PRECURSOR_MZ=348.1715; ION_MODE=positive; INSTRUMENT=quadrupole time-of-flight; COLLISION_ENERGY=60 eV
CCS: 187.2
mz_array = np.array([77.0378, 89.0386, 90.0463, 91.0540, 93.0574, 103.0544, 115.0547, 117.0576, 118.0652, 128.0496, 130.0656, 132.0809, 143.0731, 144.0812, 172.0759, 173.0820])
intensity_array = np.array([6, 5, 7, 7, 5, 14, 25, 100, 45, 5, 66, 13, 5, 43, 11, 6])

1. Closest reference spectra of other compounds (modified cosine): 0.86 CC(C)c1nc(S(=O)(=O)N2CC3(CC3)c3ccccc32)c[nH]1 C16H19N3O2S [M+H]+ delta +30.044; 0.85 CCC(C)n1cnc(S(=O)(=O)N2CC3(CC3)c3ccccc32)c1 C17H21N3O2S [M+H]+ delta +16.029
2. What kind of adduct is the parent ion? [M+H]+
3. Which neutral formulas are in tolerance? C14H21N9S (+0.5 ppm), C12H23FN7O2P (+2.1 ppm), C21H21N3O2 (+2.4 ppm), C16H19F2N7 (-8.0 ppm); 52 CHNOPSFCl formulas within 10 ppm
4. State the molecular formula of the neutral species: C21H21N3O2
5. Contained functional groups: amide; benzene ring; pyridine
6. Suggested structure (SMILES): Cc1c(C(=O)NCC2CC2c2cccnc2)c2ccccc2n(C)c1=O
